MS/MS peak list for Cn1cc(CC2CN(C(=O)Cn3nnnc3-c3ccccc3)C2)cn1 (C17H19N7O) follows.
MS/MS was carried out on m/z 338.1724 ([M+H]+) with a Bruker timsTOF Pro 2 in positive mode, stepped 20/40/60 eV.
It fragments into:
peak_list = [(95.0617,60.3),(119.0613,29.0),(121.0769,30.6),(131.0611,60.1),(135.0924,100.0),(176.0829,33.6),(282.1721,59.2),(310.1668,97.2)]
CCS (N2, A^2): 175.1
